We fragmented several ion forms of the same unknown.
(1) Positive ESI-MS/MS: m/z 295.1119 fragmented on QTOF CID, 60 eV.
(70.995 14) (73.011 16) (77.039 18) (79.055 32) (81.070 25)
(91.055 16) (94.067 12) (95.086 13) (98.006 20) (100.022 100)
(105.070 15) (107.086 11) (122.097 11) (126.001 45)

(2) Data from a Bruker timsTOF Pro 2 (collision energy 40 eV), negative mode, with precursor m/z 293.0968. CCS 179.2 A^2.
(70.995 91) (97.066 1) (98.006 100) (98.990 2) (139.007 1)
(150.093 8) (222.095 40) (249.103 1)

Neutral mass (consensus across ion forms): 294.1046 from 295.1119 as [M+H]+, 294.1041 from 293.0968 as [M-H]-
{"formula": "C14H18N2O3S", "fragments": "from the [M-H]- precursor, 222.095 C12H16NOS-; 150.093 C9H12NO-; 98.006 C4H4NS-", "smiles": "Cc1ncsc1C(=O)N1C(C(=O)O)CC2CCCCC21"}
